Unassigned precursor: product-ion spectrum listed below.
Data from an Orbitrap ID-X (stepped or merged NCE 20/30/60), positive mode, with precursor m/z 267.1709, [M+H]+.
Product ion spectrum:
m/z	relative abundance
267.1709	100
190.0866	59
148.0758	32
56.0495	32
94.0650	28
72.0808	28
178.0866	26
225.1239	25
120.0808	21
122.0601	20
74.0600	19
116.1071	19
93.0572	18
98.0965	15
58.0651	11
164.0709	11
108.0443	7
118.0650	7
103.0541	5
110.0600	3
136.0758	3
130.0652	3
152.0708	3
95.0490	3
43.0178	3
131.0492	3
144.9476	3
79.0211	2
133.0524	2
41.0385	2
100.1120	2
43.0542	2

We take [M+H]+, so the intact neutral weighs 267.1709 - 1.0073 = 266.1636 Da.
Exam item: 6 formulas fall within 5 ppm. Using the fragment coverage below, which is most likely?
C7H22N8OS -0.4 ppm, 61%
C11H23FN2O4 -2.1 ppm, 32%
C14H22N2O3 +2.2 ppm, 83%
C12H24F2N2S +3.0 ppm, 28%
C12H27O4P -4.0 ppm, 2%
The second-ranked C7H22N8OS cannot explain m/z 148.0758, whereas C14H22N2O3 assigns it as C9H10NO+.
The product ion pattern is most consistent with C14H22N2O3 (mass error +2.2 ppm, RDBE 5).
Identify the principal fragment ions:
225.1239 C11H17N2O3+, loss of propene (C3H6)
190.0866 C11H12NO2+, loss of C3H11NO
178.0866 C10H12NO2+, loss of C4H11NO
148.0758 C9H10NO+, loss of C5H13NO2
94.0650 C6H8N+, loss of C8H15NO3
72.0808 C4H10N+, loss of C10H13NO3
56.0495 C3H6N+, loss of C11H17NO3
It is practolol, C14H22N2O3; SMILES string CC(=O)Nc1ccc(OCC(O)CNC(C)C)cc1.
What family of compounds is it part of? Benzenoids > Benzene and substituted derivatives > Anilides
